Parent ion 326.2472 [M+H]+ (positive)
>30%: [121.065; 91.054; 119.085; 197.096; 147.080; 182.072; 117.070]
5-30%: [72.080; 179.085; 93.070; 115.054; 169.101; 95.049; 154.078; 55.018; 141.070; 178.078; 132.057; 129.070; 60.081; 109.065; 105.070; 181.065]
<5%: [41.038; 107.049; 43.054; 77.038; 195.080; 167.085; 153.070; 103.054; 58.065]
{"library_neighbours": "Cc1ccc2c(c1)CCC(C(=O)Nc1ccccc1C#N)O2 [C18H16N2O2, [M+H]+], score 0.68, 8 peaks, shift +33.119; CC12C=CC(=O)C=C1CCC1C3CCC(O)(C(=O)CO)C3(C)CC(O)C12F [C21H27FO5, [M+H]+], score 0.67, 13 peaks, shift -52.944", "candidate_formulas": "C12H29F2N7O (-0.7 ppm), C22H31NO (-2.0 ppm), C17H31F4N (+2.0 ppm), C14H33ClFN5 (-2.9 ppm); 5 CHNOPSFCl formulas within 5 ppm", "formula": "C22H31NO", "fragments": "197.096 C14H13O+, 182.072 C13H10O+, 147.080 C10H11O+, 121.065 C8H9O+, 119.085 C9H11+, 117.070 C9H9+, 91.054 C7H7+, 72.080 C4H10N+", "class": "Benzenoids > Benzene and substituted derivatives > Diphenylmethanes", "name": "tolterodine", "smiles": "Cc1ccc(O)c(C(CCN(C(C)C)C(C)C)c2ccccc2)c1", "instrument": "Orbitrap ID-X", "collision_energy": "60% (normalized)"}
